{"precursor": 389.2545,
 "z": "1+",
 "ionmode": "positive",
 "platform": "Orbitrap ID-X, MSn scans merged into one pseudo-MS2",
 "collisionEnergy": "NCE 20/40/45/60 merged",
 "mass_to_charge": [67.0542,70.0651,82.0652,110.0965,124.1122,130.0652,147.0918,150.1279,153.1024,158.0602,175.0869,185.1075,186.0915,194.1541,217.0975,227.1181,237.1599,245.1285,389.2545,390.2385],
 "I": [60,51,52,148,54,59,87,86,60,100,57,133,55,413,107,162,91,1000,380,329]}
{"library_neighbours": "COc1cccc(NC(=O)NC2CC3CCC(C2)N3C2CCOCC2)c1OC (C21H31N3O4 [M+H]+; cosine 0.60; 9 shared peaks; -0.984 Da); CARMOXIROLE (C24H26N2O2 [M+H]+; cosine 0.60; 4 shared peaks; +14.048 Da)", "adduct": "[M+H]+", "formula": "C21H32N4O3", "fragments": "245.1285 C14H17N2O2+, 227.1181 C14H15N2O+, 217.0975 C12H13N2O2+, 185.1075 C12H13N2+, 110.0965 C7H12N+", "smiles": "CC(=O)Nc1ccc(C(=O)NCCCN2CCOCC2)c(N2CCCCC2)c1", "name": "4-ACETAMIDO-N-[3-(MORPHOLIN-4-YL)PROPYL]-2-(PIPERIDIN-1-YL)BENZAMIDE"}
